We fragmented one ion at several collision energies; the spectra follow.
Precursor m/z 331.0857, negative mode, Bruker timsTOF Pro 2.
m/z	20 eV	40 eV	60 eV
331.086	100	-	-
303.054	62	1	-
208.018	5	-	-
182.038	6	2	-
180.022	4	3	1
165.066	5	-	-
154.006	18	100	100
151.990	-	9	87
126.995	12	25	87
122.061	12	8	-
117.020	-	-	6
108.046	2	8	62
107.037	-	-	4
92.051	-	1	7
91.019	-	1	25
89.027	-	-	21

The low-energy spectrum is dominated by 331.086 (C17H16ClN2O3-), the high-energy spectrum by 154.006 (C7H5ClNO-).
Q: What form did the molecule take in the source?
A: [M-H]-
Q: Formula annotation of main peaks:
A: 303.054 C15H12ClN2O3-, 154.006 C7H5ClNO-, 151.990 C7H3ClNO-, 126.995 C6H4ClO-, 122.061 C7H8NO-, 108.046 C6H6NO-, 91.019 C6H3O-, 89.027 C6H3N-
Q: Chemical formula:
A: C17H17ClN2O3
Q: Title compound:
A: N-(8-chloro-3,4-dihydro-2H-1-benzopyran-4-yl)-2-(3-methyl-2-oxo-1,2-dihydropyridin-1-yl)acetamide
Q: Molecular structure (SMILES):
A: Cc1cccn(CC(=O)NC2CCOc3c(Cl)cccc32)c1=O
